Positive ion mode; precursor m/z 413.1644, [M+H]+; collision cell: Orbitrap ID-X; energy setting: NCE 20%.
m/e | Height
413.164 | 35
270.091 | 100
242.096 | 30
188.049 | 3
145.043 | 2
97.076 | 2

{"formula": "C21H24N4O3S", "precursor_ion": "C21H25N4O3S+", "fragments": "270.091 C11H16N3O3S+; 242.096 C10H16N3O2S+", "name": "1-[(1-ETHYL-1H-IMIDAZOL-4-YL)SULFONYL]-N-(NAPHTHALEN-1-YL)PIPERIDINE-4-CARBOXAMIDE", "smiles": "CCn1cnc(S(=O)(=O)N2CCC(C(=O)Nc3cccc4ccccc34)CC2)c1"}
